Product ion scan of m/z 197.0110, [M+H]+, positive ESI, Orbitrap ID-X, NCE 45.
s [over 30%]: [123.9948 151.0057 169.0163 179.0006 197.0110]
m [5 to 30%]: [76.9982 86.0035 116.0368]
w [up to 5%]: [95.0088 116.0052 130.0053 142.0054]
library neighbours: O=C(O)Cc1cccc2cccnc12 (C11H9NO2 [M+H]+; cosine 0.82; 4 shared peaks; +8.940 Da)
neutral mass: 196.0040
formula: C8H5ClN2O2
fragments: 179.0006 C8H4ClN2O+, 169.0163 C7H6ClN2O+, 151.0057 C7H4ClN2+, 116.0368 C7H4N2+
rdbe: 7
smiles: O=C(O)c1ncn2cc(Cl)ccc12
